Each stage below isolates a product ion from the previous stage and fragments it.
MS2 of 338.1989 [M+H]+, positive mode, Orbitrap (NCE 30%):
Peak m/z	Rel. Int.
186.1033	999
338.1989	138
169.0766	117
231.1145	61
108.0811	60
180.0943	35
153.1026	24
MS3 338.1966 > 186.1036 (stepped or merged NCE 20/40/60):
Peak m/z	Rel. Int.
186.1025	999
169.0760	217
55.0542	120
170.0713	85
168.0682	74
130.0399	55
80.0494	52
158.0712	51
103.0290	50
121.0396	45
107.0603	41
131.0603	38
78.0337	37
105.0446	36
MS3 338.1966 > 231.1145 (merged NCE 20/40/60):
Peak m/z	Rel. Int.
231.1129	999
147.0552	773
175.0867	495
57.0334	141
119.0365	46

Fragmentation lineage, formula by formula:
C19H24N5O+ -(C8H12N2O)-> C11H12N3+
{"formula": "C19H23N5O", "smiles": "CC(C)(C)c1ccc(OCC2CCN(c3cccnc3C#N)C2)nn1"}
